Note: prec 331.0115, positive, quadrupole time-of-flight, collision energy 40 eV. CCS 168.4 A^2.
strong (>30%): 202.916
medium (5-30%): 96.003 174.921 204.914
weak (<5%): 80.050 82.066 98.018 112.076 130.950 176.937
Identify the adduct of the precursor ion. [M+H]+. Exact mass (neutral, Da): 330.0038. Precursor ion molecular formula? C12H16BrN2O2S+. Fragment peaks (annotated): 202.916 C6H4BrOS+, 174.921 C5H4BrS+, 96.003 C5H4S+. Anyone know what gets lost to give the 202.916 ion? C6H12N2O. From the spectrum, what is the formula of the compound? C12H15BrN2O2S. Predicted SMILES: Cc1cc(C(=O)N2CC(NC3COC3)C2)c(Br)s1.
